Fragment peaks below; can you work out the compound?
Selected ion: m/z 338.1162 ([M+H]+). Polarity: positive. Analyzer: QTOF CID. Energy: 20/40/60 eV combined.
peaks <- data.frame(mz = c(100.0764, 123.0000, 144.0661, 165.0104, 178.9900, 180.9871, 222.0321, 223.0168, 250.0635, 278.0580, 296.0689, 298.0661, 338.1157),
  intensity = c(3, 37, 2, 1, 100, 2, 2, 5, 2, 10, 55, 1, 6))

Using [M+H]+, the arithmetic 338.1162 - 1.0073 gives 337.1089 Da for M.
Accurate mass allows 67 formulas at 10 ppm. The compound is C17H20ClNO4 (+2.5 ppm, 8 rings plus double bonds).
Proposed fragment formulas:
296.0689 C14H15ClNO4+, loss of propene (C3H6)
278.0580 C14H13ClNO3+, loss of C3H8O
178.9900 C9H4ClO2+, loss of C8H17NO2
123.0000 C7H4Cl+, loss of C10H17NO4
100.0764 C5H10NO+, loss of C12H11ClO3; methylene-morpholinium
Bond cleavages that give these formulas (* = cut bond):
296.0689 *OCC1CN(C(=O)c2oc3ccccc3c2Cl)CCO1
278.0580 *CC1CN(C(=O)c2oc3ccccc3c2Cl)CCO1
178.9900 *C(=O)c1oc2ccccc2c1Cl
100.0764 *CC1CN(*)CCO1
The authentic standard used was 4-(3-chloro-1-benzofuran-2-carbonyl)-2-[(propan-2-yloxy)methyl]morpholine, C17H20ClNO4, SMILES CC(C)OCC1CN(C(=O)c2oc3ccccc3c2Cl)CCO1.
